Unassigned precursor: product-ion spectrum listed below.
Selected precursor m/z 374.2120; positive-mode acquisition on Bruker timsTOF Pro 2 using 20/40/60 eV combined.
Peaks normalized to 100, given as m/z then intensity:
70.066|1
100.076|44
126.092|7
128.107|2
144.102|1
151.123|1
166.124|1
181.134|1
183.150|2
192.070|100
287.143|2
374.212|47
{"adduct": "[M+H]+", "formula": "C17H31N3O4S", "smiles": "O=S(=O)(CCCN1CCOCC1)N1CC2(CCNCC2)C2COCC21"}
